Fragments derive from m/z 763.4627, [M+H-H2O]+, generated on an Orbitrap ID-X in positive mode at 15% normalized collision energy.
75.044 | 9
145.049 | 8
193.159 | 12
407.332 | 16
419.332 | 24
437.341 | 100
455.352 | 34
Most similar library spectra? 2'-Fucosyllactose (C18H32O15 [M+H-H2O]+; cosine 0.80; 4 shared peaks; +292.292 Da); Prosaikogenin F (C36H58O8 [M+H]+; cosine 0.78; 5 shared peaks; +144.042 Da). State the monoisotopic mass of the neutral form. 780.4660. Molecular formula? C42H68O13. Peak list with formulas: 455.352 C30H47O3+; 437.341 C30H45O2+; 419.332 C30H43O+; 407.332 C29H43O+; 193.159 C13H21O+. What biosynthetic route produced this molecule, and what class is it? Terpenoids; Triterpenoids. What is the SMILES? CC1OC(OC2CCC3(C)C(CCC4(C)C3C=CC3=C5CC(C)(C)CCC5(CO)C(O)CC34C)C2(C)CO)C(O)C(OC2OC(CO)C(O)C(O)C2O)C1O. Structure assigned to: saikosaponin B. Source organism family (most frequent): Apiaceae.
